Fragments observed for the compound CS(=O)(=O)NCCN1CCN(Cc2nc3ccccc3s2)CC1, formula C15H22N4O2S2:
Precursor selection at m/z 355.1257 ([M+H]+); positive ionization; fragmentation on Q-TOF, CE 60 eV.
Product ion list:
MZ: [70.066,80.050,82.066,83.061,85.077,97.077,98.085,99.092,111.092,122.028,123.094,141.127]
ab: [20,4,7,17,3,30,100,3,23,9,3,3]
ann: ["C4H8N+","C5H6N+","C5H8N+","C4H7N2+","C4H9N2+","C5H9N2+","C5H10N2+","C5H11N2+","C6H11N2+","C3H8NO2S+",null,null]
Collision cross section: 182.1
